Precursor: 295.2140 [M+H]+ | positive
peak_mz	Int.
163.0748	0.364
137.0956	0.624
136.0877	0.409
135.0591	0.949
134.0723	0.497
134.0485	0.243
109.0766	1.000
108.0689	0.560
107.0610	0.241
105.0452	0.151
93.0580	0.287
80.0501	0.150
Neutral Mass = 294.2056
Formula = C15H26N4O2
Precursor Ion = C15H27N4O2+
Fragments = 136.0877 C7H10N3+; 134.0723 C7H8N3+; 109.0766 C6H9N2+; 108.0689 C6H8N2+; 93.0580 C6H7N+
Name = 1-[2-(dimethylamino)-6-methylpyridin-3-yl]-3-[(2S)-1-hydroxy-3,3-dimethylbutan-2-yl]urea
Smiles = c1(NC(=O)NC(CO)C(C)(C)C)ccc(C)nc1N(C)C
Instrument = Bruker timsTOF Pro 2
Collision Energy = 60 eV
Ccs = 174.1
